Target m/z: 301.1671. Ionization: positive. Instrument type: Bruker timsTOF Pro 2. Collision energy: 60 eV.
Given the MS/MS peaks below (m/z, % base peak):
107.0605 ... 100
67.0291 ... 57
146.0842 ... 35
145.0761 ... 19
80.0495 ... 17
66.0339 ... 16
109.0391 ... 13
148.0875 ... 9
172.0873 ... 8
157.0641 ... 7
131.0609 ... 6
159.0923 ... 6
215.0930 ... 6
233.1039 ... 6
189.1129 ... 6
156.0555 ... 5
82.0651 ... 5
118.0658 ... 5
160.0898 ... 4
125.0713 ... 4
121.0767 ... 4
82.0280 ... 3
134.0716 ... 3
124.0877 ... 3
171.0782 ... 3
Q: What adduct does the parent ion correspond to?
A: [M+H]+
Q: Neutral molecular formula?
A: C16H20N4O2
Q: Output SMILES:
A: Cc1cc(C)nc(-n2cc(C(=O)OC3CCCC3)c(C)n2)n1
